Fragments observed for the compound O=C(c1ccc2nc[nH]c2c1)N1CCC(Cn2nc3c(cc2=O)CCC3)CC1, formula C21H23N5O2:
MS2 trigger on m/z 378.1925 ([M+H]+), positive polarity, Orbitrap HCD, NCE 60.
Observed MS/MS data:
big peaks, > 30 %: 145.039 [C8H5N2O+]. mid-size peaks, 5–30 %: 98.096 [C6H12N+], 135.055 [C7H7N2O+]. small peaks, ≤ 5 %: 117.044 [C7H5N2+].
